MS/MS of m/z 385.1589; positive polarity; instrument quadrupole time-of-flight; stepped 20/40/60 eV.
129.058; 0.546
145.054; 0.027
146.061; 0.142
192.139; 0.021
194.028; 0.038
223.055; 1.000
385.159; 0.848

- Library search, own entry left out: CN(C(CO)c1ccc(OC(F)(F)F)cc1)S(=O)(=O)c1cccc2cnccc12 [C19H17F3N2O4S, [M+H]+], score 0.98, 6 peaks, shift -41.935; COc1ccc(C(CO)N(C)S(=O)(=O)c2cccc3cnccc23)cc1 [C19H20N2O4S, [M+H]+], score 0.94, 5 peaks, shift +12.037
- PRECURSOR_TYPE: [M+H]+
- Which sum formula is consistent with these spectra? C21H24N2O3S
- Annotate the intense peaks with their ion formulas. 194.028 C9H8NO2S+; 146.061 C9H8NO+; 129.058 C9H7N+
- What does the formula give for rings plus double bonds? 11
- Identify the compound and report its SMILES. CC(C)c1ccc(C(CO)N(C)S(=O)(=O)c2cccc3cnccc23)cc1
